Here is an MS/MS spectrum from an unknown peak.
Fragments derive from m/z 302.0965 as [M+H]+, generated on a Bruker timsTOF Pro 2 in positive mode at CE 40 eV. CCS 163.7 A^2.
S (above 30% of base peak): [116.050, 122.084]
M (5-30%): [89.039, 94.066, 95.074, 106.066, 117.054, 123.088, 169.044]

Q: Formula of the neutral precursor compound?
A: C15H15N3O2S
Q: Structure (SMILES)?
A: Cc1cc(C)nc(NS(=O)(=O)Cc2ccc(C#N)cc2)c1
